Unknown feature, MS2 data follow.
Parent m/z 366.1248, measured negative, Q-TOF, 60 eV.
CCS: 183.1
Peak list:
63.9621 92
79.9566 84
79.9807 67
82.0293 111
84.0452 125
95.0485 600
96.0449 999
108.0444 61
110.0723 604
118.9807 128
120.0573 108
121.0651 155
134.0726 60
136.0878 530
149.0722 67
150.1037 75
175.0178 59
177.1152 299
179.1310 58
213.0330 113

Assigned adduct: [M-H]-. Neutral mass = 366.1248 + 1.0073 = 367.1321 Da.
Q: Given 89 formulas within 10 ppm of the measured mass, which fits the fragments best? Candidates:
C12H22FN5O5S -1.3 ppm, 100%
C15H21N5O4S +1.8 ppm, 100%
C13H26N3O5PS -2.7 ppm, 100%
C14H26ClN3O4S -3.2 ppm, 100%
C10H22ClN9O2S +4.1 ppm, 98%
Rather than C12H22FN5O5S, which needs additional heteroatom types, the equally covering C15H21N5O4S is selected (+1.8 ppm, RDBE 8).
Peak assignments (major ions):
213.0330 C8H9N2O3S-, loss of C7H11N3O
177.1152 C9H13N4-, loss of C6H7NO4S
136.0878 C7H10N3-, loss of C8H10N2O4S
120.0573 C6H6N3-, loss of C9H14N2O4S
118.9807 C3H3O3S-, loss of C12H17N5O
110.0723 C5H8N3-, loss of C10H12N2O4S
96.0449 C5H6NO-, loss of C10H14N4O3S
84.0452 C4H6NO-, loss of C11H14N4O3S
82.0293 C4H4NO-, loss of C11H16N4O3S
Bond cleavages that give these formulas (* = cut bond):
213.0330 *CCC(*)NS(=O)(=O)c1c(C)noc1C
136.0878 *CCN(*)c1cc(C)nn1C
120.0573 *CN(*)c1cc(C)nn1C
110.0723 *N(*)c1cc(C)nn1C
Structure: Cc1cc(N2CCCC(NS(=O)(=O)c3c(C)noc3C)C2=O)n(C)n1 (C15H21N5O4S).
